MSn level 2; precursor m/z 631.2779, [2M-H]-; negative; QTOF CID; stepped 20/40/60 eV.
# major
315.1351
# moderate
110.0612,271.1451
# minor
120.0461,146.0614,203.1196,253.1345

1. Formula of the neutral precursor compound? C17H20N2O4
2. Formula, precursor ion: C34H39N4O8-
3. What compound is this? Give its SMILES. O=C(O)c1cccc(C(=O)N2CCCN(C(=O)C3CC3)CC2)c1
4. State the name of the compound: 3-(4-cyclopropanecarbonyl-1,4-diazepane-1-carbonyl)benzoic acid
